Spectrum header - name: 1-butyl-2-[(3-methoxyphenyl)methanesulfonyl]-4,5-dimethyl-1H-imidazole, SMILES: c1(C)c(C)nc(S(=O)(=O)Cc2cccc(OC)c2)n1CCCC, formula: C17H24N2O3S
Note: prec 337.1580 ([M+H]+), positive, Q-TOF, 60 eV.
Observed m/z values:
TALL (>30%): 91.055 [C7H7+], 121.065 [C8H9O+]
MEDIUM (5-30%): 77.039 [C6H5+], 78.047 [C6H6+], 106.042 [C7H6O+], 109.077 [C6H9N2+], 173.108, 201.103, 202.111
SHORT (<5%): 96.069 [C5H8N2+], 111.056, 143.028 [C5H7N2OS+], 147.092, 185.107, 187.087, 187.123
Collision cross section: 173.5
